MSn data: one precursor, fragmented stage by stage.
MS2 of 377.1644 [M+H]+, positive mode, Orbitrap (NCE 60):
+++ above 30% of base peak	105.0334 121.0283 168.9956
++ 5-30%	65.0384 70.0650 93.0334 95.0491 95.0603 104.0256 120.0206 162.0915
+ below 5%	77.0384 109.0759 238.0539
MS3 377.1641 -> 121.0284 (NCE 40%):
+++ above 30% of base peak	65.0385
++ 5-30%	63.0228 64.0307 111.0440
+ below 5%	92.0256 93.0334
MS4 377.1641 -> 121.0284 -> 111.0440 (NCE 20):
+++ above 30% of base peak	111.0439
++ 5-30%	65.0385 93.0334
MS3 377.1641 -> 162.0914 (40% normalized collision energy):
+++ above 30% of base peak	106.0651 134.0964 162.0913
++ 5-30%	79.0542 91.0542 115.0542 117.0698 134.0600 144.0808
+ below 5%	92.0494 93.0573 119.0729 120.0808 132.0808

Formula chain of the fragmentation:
C18H25N4O3S+ -(C8H13N3O2S)-> C10H12NO+
Neutral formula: C18H24N4O3S
Which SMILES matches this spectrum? Cn1cc(CCCNC(=O)c2cccc(S(=O)(=O)N3CCCC3)c2)cn1
